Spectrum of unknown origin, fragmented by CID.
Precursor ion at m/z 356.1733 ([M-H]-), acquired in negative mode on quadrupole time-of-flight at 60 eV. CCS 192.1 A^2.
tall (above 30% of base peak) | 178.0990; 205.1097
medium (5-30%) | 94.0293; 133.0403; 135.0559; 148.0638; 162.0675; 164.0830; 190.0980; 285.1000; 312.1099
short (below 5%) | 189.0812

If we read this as [M-H]-, the neutral should be 356.1733 + 1.0073 = 357.1806 Da.
Candidate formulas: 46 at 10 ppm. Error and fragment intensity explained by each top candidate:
C18H23N5O3 +1.4 ppm, 100%
C16H28N3O4P -3.3 ppm, 100%
C13H24ClN9O +3.8 ppm, 100%
C17H28ClN3O3 -3.8 ppm, 100%
C16H20FN9 -5.6 ppm, 100%
In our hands C18H23N5O3 and C16H20FN9 covered the product ions equally; we went with C18H23N5O3 (+1.4 ppm, RDBE 10).
Taking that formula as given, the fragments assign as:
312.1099 C15H14N5O3-, loss of C3H8
205.1097 C10H13N4O-, loss of C8H9NO2
178.0990 C9H12N3O-, loss of C9H10N2O2
162.0675 C8H8N3O-, loss of C10H14N2O2
135.0559 C7H7N2O-, loss of C11H15N3O2
Output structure CCOc1cc(C(=O)N2CCC(c3cc(O)nc(N(C)C)n3)C2)ccn1, formula C18H23N5O3.
Why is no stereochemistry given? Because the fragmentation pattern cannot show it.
